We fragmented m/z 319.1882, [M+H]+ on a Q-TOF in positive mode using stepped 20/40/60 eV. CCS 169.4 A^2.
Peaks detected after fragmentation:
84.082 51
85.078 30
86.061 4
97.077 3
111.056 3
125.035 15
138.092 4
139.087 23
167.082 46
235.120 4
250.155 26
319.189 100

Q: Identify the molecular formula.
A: C15H22N6O2
Q: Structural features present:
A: amide, piperidine
Q: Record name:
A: 3-(3-propyl-1,2,4-oxadiazol-5-yl)-1-[3-(1H-1,2,4-triazol-1-yl)piperidin-1-yl]propan-1-one
Q: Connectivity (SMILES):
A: CCCc1noc(CCC(=O)N2CCCC(n3cncn3)C2)n1
